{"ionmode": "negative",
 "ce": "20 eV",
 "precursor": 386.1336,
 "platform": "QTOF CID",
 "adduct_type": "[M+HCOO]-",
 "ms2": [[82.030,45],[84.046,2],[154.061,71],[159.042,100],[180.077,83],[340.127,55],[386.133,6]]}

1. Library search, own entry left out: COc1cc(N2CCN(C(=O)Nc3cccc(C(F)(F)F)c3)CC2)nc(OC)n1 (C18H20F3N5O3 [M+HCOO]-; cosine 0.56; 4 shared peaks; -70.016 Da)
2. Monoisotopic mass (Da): 341.1351
3. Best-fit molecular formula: C16H18F3N3O2
4. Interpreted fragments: 340.127 C16H17F3N3O2-, 180.077 C8H10N3O2-, 159.042 C8H6F3-, 82.030 C4H4NO-
5. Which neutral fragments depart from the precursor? CH2O2 (formic acid from the adduct) to 340.127
6. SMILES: Cc1cc(CNC(=O)NC(C)Cc2ccc(C(F)(F)F)cc2)no1
